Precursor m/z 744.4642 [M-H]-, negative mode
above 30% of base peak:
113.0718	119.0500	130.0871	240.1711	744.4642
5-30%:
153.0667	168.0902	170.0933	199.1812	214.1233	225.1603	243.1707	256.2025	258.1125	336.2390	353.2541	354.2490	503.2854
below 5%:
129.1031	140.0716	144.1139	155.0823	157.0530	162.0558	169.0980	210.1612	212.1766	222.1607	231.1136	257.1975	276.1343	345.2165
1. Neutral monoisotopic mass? 745.4738
2. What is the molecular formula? C38H63N7O8
3. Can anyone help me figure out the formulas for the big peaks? 130.0871 C6H12NO2-; 119.0500 C8H7O-; 113.0718 C5H9N2O-
4. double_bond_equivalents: 11
5. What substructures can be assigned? carboxylic acid, amide, phenol, primary amine, benzene ring, pyrrolidine
6. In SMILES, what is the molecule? CCC(C)C(NC(=O)C(Cc1ccc(O)cc1)NC(=O)C1CCCN1C(=O)C(NC(=O)C(N)CCCCN)C(C)CC)C(=O)NC(CC(C)C)C(=O)O
7. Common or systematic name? Neuromedin N
8. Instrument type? Orbitrap ID-X
9. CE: stepped or merged NCE 20/45/60
